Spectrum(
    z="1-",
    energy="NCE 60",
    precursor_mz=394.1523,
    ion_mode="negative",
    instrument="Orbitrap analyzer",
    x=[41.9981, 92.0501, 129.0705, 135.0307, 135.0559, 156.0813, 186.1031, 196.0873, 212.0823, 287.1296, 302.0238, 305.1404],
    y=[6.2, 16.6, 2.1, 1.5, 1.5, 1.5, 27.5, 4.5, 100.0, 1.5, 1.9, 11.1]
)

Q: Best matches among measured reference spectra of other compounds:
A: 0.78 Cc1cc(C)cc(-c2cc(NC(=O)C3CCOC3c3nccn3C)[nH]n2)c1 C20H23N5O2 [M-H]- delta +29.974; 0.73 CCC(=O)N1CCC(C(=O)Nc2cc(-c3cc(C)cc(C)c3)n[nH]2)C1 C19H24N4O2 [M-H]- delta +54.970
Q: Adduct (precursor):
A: [M+HCOO]-
Q: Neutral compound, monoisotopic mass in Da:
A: 349.1539
Q: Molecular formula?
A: C19H19N5O2
Q: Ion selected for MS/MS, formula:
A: C20H20N5O4-
Q: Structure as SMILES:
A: Cc1cc(C)cc(-c2cc(NC(=O)c3ccc(NC(N)=O)cc3)n[nH]2)c1
